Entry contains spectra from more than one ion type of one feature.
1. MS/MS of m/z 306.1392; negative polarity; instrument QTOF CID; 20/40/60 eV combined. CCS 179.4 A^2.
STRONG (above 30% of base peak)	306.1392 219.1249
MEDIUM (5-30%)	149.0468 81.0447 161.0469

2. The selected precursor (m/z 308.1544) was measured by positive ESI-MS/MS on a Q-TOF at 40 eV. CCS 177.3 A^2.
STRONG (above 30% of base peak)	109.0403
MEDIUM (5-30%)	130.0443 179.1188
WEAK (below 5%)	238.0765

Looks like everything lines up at 307.1465 from 306.1392 as [M-H]-; 307.1471 from 308.1544 as [M+H]+ neutral.
Question: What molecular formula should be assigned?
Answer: C14H21N5OS
Question: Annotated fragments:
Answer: from the [M+H]+ precursor, 179.1188 C10H15N2O+, 130.0443 C4H8N3S+, 109.0403 C5H5N2O+
Question: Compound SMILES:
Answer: C(=O)(Nc1nnc(CC)s1)c1cc(C)n(C(CC)CC)n1
